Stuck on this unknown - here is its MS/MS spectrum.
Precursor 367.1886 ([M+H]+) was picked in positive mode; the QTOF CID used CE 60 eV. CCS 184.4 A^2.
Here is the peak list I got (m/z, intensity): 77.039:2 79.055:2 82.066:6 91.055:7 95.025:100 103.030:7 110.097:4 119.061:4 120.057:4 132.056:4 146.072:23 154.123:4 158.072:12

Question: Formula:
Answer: C19H22N6O2
Question: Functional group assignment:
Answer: amide, aniline nitrogen, nitrile, pyridine, piperidine, pyrazole
Question: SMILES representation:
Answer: N#Cc1ccc(NC2CCOC2C2CCN(C(=O)c3cc[nH]n3)CC2)nc1
